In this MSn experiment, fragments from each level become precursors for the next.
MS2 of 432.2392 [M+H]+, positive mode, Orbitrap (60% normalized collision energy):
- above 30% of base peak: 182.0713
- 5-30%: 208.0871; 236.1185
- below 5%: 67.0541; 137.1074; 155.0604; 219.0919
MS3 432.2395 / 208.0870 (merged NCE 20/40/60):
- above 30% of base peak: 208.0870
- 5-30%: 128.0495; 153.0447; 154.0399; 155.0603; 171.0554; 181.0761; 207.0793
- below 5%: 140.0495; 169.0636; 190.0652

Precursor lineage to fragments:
C25H30N5O2+, minus C12H20N2O2 gives C13H10N3+
1. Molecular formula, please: C25H29N5O2
2. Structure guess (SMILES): CC(=O)N1CCN(CC#CCOC2CCN(c3nc4ccccc4cc3C#N)CC2)CC1
3. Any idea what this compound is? 2-(4-{[4-(4-acetylpiperazin-1-yl)but-2-yn-1-yl]oxy}piperidin-1-yl)quinoline-3-carbonitrile
